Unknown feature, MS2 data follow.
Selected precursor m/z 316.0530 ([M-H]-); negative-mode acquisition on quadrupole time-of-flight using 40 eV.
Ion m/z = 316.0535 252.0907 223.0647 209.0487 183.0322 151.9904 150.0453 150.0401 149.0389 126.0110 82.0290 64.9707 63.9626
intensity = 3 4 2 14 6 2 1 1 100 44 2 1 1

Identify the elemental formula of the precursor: C12H15ClN3O3S-
Mass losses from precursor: O2S (sulfur dioxide) to 252.0907
Give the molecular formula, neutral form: C12H16ClN3O3S
IHD? 6
What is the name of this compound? N-(3-chlorophenyl)-2-(6-methyl-1,1-dioxo-1lambda6,2,6-thiadiazinan-2-yl)acetamide
In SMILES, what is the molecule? N1(C)CCCN(CC(=O)Nc2cccc(Cl)c2)S1(=O)=O
